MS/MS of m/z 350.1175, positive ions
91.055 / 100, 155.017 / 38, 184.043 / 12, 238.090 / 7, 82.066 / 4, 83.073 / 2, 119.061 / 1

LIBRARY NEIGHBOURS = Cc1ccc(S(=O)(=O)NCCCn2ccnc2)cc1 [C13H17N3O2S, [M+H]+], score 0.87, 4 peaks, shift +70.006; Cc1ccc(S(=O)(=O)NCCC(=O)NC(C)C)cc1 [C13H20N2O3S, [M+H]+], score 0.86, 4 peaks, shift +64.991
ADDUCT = [M+H]+
CANDIDATE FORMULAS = C16H19N3O4S (+1.7 ppm), C14H21FNO6P (+3.4 ppm), C10H22Cl2FN5O3 (+5.3 ppm); 85 CHNOPSFCl formulas within 10 ppm
FORMULA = C16H19N3O4S
FRAGMENTS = 238.090 C12H16NO2S+; 184.043 C8H10NO2S+; 155.017 C7H7O2S+; 91.055 C7H7+; 82.066 C5H8N+
SMILES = Cc1ccccc1S(=O)(=O)N1CCCC(n2cc(C(=O)O)cn2)C1
INSTRUMENT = Bruker timsTOF Pro 2
COLLISION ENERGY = 40 eV
CCS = 178.3
